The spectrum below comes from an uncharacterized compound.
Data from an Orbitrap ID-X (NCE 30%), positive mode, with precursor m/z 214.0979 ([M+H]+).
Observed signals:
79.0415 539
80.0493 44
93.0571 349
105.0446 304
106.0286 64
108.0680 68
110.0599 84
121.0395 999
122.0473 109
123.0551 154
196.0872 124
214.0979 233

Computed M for [M+H]+: 214.0979 - 1.0073 = 213.0906
Searched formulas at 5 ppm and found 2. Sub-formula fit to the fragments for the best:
C12H11N3O +1.9 ppm, 96%
C9H12FN3O2 -3.4 ppm, 96%
Result: C12H11N3O (+1.9 ppm, RDBE 9). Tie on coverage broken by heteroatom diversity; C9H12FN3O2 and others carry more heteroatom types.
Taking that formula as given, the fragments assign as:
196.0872 C12H10N3+, loss of water (H2O)
123.0551 C6H7N2O+, loss of C6H5N
122.0473 C6H6N2O+, loss of C6H6N
121.0395 C6H5N2O+, loss of C6H7N
108.0680 C6H8N2+, loss of C6H4NO
106.0286 C6H4NO+, loss of C6H8N2
105.0446 C6H5N2+, loss of C6H7NO
93.0571 C6H7N+, loss of C6H5N2O
79.0415 C5H5N+, loss of C7H7N2O
Matched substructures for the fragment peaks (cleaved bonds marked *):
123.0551 *NC(=O)c1ccncc1
122.0473 *NC(=O)c1ccncc1
121.0395 *NC(=O)c1ccncc1
108.0680 *NNc1ccccc1
So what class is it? Pyridines and derivatives / Pyridinecarboxylic acids and derivatives
The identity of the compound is O=C(NNc1ccccc1)c1ccncc1, formula C12H11N3O.
